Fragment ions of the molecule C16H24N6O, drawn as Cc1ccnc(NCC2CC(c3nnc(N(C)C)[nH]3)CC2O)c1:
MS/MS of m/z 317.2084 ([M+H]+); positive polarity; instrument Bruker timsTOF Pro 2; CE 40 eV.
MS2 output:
| peak_mz | height | assignment |
| :-: | :-: | :-: |
| 92.050 | 9 | C6H6N+ |
| 109.077 | 8 | C6H9N2+ |
| 121.077 | 48 | C7H9N2+ |
| 125.084 | 5 | C5H9N4+ |
| 161.083 | 3 | C8H9N4+ |
| 163.099 | 44 | C8H11N4+ |
| 175.099 | 14 | C9H11N4+ |
| 176.106 | 19 | C11H14NO+ |
| 179.130 | 8 | C9H15N4+ |
| 191.130 | 100 | C10H15N4+ |
CCS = 181.5
